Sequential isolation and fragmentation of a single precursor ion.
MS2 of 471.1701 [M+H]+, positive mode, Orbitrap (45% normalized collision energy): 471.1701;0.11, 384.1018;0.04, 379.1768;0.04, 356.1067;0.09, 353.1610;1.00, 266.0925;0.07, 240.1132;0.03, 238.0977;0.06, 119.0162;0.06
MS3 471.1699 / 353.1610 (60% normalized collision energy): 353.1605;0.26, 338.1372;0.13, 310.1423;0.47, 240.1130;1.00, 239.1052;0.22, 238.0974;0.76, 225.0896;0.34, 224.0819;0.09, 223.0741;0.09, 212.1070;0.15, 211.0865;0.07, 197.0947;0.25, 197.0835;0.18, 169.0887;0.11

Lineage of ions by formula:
C23H27N4O5S+, minus C4H6O2S gives C19H21N4O3+
- Formula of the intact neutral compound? C23H26N4O5S
- Candidate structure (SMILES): N1(C(=O)c2cc(-c3ccc(OC)cc3)nc3c2c(C)nn3C2CCS(=O)(=O)C2)CCOCC1
